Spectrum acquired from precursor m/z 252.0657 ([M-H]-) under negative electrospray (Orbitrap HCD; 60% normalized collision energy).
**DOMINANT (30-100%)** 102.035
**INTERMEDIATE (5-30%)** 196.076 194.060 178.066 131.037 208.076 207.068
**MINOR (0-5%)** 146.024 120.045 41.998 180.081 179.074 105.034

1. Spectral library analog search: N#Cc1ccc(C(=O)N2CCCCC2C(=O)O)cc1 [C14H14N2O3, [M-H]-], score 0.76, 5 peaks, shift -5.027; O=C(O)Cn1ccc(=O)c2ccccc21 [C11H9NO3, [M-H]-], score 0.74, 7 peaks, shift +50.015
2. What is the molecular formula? C15H11NO3
3. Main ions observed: 208.076 C14H10NO-, 207.068 C14H9NO-, 196.076 C13H10NO-, 194.060 C13H8NO-, 180.081 C13H10N-, 178.066 C13H8N-
4. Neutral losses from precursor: CO2 (carbon dioxide) to 208.076
5. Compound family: Organoheterocyclic compounds > Quinolines and derivatives > Benzoquinolines
6. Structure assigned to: Cridanimod
7. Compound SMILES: O=C(O)Cn1c2ccccc2c(=O)c2ccccc21
